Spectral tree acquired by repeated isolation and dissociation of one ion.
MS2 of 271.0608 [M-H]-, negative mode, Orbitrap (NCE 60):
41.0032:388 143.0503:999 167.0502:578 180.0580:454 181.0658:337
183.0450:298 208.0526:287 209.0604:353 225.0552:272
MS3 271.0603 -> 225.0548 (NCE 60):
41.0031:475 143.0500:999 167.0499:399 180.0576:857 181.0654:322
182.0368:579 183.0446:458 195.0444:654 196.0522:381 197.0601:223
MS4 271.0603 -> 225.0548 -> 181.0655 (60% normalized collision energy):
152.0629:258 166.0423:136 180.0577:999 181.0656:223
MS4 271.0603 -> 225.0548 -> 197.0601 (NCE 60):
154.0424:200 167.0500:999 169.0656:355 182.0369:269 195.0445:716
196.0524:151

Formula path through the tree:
C15H11O5- -(CH2O2)-> C14H9O3- -(CO2)-> C13H9O-
C15H11O5- -(CH2O2)-> C14H9O3- -(CO)-> C13H9O2-
formula	C15H12O5
class	Benzoic acids and derivatives
name	(3R)-6,8-dihydroxy-3-(4-hydroxyphenyl)-3,4-dihydroisochromen-1-one
smiles	O=C1OC(c2ccc(O)cc2)Cc2cc(O)cc(O)c21
main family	Hydrangeaceae
